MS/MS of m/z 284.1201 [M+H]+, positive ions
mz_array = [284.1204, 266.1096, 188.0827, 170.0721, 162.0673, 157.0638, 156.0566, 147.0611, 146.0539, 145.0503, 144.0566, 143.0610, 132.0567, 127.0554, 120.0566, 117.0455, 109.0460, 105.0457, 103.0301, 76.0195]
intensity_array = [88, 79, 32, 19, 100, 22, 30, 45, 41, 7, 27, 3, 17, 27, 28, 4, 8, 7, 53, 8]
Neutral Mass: 283.1121
Candidate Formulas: C16H14FN3O (+2.6 ppm), C19H13N3 (+6.6 ppm), C12H23Cl2NO2 (+7.9 ppm); 21 CHNOPSFCl formulas within 10 ppm
Formula: C16H14FN3O
Precursor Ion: C16H15FN3O+
Neutral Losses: H2O (water) to 266.1096
Diagnostic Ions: 109.0460 = fluorobenzyl
Groups: alcohol; nitrile; benzene ring; pyridine; pyrrolidine; aryl fluoride
Smiles: N#Cc1ccnc(N2CC(O)CC2c2ccc(F)cc2)c1
Instrument: Bruker timsTOF Pro 2
Collision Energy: 20/40/60 eV combined
Ccs: 166.2
